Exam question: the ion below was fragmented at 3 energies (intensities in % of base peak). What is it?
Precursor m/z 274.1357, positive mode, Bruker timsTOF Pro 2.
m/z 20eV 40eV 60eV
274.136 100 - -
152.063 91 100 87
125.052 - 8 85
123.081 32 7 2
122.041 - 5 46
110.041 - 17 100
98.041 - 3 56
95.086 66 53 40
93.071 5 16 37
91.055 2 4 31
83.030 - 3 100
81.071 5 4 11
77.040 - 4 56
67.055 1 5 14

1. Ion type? [M+H]+
2. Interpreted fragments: 152.063 C7H7FN3+; 123.081 C8H11O+; 95.086 C7H11+; 81.071 C6H9+; 67.055 C5H7+
3. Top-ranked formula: C15H16FN3O
4. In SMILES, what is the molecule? O=C(Nc1n[nH]c2cc(F)ccc12)C(C1CC1)C1CC1
